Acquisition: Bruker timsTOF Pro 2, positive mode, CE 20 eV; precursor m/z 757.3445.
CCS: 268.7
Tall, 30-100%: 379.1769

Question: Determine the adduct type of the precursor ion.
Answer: [2M+H]+
Question: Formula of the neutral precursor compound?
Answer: C21H22N4O3
